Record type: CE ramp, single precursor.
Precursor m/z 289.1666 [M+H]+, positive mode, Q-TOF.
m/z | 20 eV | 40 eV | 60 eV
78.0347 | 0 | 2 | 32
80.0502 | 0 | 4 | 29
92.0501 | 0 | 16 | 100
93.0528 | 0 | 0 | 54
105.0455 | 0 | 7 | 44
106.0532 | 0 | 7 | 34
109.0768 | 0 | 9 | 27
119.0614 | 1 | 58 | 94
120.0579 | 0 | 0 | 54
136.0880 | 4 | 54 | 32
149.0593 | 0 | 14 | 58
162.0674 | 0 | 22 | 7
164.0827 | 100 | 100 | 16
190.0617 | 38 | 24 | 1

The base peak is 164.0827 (C8H10N3O+) when the collision energy is low and 92.0501 (C6H6N+) when it is high.
FORMULA: C15H20N4O2
SMILES: CCC1(NC(=O)Nc2cc(-c3ccco3)nn2C)CCC1
